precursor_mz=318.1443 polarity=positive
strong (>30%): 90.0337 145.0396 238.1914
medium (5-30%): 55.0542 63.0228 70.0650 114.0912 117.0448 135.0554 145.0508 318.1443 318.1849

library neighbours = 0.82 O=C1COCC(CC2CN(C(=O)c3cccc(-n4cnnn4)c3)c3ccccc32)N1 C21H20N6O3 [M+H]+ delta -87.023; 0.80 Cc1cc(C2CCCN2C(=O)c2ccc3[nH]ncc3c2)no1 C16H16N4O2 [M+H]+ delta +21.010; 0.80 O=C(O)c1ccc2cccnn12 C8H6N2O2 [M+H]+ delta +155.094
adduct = [M+H]+
candidate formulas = C12H23F3NO3P (+0.8 ppm), C16H19N3O4 (-1.7 ppm), C10H25Cl2N5O2 (-4.8 ppm); 19 CHNOPSFCl formulas within 5 ppm
formula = C16H19N3O4
fragments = 145.0396 C8H5N2O+; 117.0448 C7H5N2+; 114.0912 C6H12NO+; 90.0337 C6H4N+; 70.0650 C4H8N+; 55.0542 C4H7+
smiles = O=C(O)CCN(CC1CCCO1)C(=O)c1ccc2[nH]ncc2c1
name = 3-[1-(1H-indazol-5-yl)-N-[(oxolan-2-yl)methyl]formamido]propanoic acid
instrument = Orbitrap ID-X, MSn scans merged into one pseudo-MS2
collision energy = stepped or merged NCE 20/30/40/60
